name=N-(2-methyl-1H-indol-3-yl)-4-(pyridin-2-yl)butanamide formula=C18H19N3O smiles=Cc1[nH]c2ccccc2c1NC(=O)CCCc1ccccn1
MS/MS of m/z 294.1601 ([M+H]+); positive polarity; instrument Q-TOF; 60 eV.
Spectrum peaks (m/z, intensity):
77.039 : 4 <C6H5+>;
78.035 : 6 <C5H4N+>;
92.050 : 44 <C6H6N+>;
93.058 : 8 <C6H7N+>;
103.055 : 4 <C8H7+>;
118.066 : 6 <C8H8N+>;
120.081 : 100 <C8H10N+>;
130.066 : 15 <C9H8N+>;
132.069 : 3 <C8H8N2+>;
157.077 : 2 <C10H9N2+>
